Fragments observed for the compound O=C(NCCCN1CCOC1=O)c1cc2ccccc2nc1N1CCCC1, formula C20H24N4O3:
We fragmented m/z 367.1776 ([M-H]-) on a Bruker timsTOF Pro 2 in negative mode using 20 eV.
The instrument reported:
128.0488|12 169.0743|7
169.0776|6 197.1078|56
323.1859|65 367.1764|100
Ion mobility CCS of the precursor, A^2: 194.2
